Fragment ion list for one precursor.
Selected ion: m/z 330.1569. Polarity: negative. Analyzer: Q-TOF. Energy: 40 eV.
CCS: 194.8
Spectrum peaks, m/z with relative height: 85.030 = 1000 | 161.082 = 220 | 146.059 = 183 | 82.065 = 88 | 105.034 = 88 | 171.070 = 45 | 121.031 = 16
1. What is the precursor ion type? [M-H]-
2. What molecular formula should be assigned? C16H21N5O3
3. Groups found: urea; pyridine; morpholine; pyrazole
4. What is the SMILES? Cc1nn(C)c2ncc(NC(=O)N3CCOC4(CCOC4)C3)cc12
